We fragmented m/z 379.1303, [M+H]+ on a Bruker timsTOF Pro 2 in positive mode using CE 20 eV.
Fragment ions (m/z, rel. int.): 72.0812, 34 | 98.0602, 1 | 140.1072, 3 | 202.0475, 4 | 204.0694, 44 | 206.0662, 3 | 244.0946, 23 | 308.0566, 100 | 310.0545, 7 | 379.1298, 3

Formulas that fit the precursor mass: C10H21ClF2N6O5 (+0.1 ppm), C16H21F3N2O3S (+1.4 ppm), C21H18N2O5 (+3.8 ppm), C14H15FN8O4 (+7.9 ppm); 137 CHNOPSFCl formulas within 10 ppm
Which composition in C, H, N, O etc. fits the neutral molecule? C16H21F3N2O3S
Structural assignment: Cc1cc(NC(=O)CCCS(=O)(=O)N2CCCC2)cc(C(F)(F)F)c1
